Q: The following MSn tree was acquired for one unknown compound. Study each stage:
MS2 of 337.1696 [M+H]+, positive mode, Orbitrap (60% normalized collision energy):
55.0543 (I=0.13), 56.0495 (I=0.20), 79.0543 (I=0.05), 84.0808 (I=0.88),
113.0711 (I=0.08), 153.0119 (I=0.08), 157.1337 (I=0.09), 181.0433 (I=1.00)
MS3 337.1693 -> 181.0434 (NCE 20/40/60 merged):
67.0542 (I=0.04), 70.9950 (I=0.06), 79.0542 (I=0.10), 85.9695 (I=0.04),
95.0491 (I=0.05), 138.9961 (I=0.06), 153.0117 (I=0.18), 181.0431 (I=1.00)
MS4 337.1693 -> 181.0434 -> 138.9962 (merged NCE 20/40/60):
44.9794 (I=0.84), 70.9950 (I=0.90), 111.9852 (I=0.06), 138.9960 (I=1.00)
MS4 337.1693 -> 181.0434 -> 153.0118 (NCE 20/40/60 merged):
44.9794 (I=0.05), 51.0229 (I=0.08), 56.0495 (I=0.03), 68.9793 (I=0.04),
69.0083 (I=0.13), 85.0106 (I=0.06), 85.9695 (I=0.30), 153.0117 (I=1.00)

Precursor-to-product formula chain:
C16H25N4O2S+ -(C8H16N2O)-> C8H9N2OS+ -(C3H6)-> C5H3N2OS+
C16H25N4O2S+ -(C8H16N2O)-> C8H9N2OS+ -(C2H4)-> C6H5N2OS+
Formula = C16H24N4O2S
Smiles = CC(=O)N(C)C1CCN(C(=O)Nc2nc3c(s2)CCCC3)CC1
